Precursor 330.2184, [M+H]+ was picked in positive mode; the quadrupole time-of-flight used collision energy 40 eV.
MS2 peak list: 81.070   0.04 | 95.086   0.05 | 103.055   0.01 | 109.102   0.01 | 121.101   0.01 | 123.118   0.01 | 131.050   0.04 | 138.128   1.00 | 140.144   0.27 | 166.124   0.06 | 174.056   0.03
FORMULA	C19H27N3O2
GROUPS	amide; urea; benzene ring; pyrrolidine
SMILES	NC(=O)c1cccc(CCNC(=O)N2CCC3(CCCCC3)C2)c1
NAME	N-[2-(3-carbamoylphenyl)ethyl]-2-azaspiro[4.5]decane-2-carboxamide
